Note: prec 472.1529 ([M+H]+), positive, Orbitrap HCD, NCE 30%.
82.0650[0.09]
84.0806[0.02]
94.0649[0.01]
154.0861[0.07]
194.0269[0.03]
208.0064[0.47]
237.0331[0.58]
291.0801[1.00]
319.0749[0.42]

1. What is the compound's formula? C23H25N3O6S
2. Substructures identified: amide; methoxy; sulfonamide; benzene ring; pyridine; piperidine
3. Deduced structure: COc1ccc(NC(=O)C2CCN(S(=O)(=O)c3ccc4[nH]c(=O)ccc4c3)CC2)c(OC)c1
